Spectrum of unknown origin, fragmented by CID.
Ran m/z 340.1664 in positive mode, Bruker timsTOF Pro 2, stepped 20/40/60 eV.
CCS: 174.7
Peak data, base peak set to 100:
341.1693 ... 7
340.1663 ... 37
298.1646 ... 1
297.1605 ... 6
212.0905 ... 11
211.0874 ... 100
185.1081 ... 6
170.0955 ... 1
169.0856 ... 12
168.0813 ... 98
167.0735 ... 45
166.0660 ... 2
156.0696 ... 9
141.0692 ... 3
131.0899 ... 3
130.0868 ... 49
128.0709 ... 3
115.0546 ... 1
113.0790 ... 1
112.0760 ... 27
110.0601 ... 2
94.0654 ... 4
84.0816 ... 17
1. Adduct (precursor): [M+H]+
2. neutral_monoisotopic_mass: 339.1583
3. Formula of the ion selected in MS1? C19H22N3O3+
4. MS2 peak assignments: 211.0874 C13H11N2O+; 185.1081 C12H13N2+; 168.0813 C12H10N+; 167.0735 C12H9N+; 156.0696 C10H8N2+; 130.0868 C6H12NO2+; 112.0760 C6H10NO+; 84.0816 C5H10N+
5. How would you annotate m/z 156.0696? C10H8N2+
6. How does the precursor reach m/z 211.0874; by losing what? C6H11NO2
7. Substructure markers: 84.0816 = tetrahydropyridinium (piperidine type)
8. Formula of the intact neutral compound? C19H21N3O3
9. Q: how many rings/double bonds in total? 11
10. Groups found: carboxylic acid; urea; benzene ring; pyridine; piperidine
11. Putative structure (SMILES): O=C(O)C1CCN(C(=O)NCc2cccc(-c3ccccn3)c2)CC1
